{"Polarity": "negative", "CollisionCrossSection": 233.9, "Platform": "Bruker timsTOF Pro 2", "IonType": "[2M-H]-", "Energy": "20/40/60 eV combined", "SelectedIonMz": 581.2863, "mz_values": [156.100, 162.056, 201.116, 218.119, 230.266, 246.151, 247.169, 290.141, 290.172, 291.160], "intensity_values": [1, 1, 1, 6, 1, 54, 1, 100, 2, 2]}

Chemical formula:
C16H21NO4
Q: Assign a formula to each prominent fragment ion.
290.141 C16H20NO4-, 246.151 C15H20NO2-, 218.119 C13H16NO2-
2D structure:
c1cc(C)c(C(=O)O)cc1NC(=O)C1OCCC1C(C)C
